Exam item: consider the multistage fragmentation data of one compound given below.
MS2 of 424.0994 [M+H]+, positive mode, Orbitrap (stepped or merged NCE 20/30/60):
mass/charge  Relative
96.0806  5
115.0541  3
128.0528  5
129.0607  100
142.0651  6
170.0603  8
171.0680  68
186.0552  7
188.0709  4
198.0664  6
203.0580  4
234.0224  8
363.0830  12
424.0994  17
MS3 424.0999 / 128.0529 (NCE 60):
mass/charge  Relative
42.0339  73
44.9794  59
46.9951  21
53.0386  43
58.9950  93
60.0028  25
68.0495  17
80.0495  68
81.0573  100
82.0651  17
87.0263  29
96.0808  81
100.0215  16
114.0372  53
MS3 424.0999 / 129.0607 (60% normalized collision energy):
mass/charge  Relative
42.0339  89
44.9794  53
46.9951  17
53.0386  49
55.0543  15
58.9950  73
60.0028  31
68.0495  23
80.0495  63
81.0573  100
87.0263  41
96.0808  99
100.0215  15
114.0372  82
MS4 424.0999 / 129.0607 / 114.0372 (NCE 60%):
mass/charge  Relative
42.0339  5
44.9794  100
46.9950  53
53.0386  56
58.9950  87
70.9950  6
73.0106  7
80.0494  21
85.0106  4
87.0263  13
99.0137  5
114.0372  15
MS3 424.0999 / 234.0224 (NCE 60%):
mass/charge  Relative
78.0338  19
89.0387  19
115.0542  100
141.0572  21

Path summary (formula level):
C18H22N3O5S2+, minus C12H12N2O5S gives C6H10NS+
C18H22N3O5S2+, minus C12H11N2O5S gives C6H11NS+, minus CH3 gives C5H8NS+
C18H22N3O5S2+, minus C7H14N2O2S gives C11H8NO3S+
Formula	C18H21N3O5S2
Smiles	CC1(C)SCCN(S(=O)(=O)c2ccc(Oc3ccncc3)cc2)C1C(=O)NO
Name	Prinomastat
